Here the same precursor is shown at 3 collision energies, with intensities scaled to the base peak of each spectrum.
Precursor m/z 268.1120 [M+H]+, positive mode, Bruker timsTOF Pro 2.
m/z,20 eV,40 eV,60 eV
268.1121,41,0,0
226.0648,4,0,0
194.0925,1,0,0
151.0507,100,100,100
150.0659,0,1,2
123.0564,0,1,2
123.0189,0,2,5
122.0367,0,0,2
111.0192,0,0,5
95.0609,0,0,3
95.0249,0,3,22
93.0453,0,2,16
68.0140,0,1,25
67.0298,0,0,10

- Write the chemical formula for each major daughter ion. 151.0507 C7H7N2O2+, 95.0249 C4H3N2O+, 93.0453 C5H5N2+, 68.0140 C3H2NO+, 67.0298 C3H3N2+
- Formula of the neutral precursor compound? C12H17N3O2S
- SMILES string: CC1CSCCN1C(=O)c1cc2n(n1)CCCO2
